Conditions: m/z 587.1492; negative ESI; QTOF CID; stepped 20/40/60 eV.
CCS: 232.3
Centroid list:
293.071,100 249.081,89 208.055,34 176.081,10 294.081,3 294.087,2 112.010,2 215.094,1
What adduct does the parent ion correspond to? [2M-H]-
Molecular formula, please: C12H14N4O3S
What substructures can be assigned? carboxylic acid, amide, pyrazole, thiazole
SMILES: CCc1cc(C(=O)NCc2nc(C(=O)O)cs2)n(C)n1
Identify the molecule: 2-{[(3-ethyl-1-methyl-1H-pyrazol-5-yl)formamido]methyl}-1,3-thiazole-4-carboxylic acid
